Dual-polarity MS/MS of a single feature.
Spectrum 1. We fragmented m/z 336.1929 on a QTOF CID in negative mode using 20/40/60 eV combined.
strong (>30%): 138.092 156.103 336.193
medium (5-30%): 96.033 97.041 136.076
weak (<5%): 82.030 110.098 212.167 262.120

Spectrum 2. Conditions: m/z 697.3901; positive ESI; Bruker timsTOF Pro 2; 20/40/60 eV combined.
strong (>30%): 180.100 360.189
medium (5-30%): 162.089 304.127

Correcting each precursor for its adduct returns 337.2002 from 336.1929 as [M-H]-; 337.2004 from 697.3901 as [2M+Na]+.
Question: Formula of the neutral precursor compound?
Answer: C17H27N3O4
Question: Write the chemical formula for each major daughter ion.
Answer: from the [2M+Na]+ precursor, 360.189 C17H27N3NaO4+, 304.127 C13H19N3NaO4+, 180.100 C8H15NNaO2+, 162.089 C8H13NNaO+
Question: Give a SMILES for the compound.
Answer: C1CCCC(CCC(=O)OC(C)(C)C)N1C(=O)Nc1cc(C)on1
Question: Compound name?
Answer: tert-butyl 3-{1-[(5-methyl-1,2-oxazol-3-yl)carbamoyl]piperidin-2-yl}propanoate
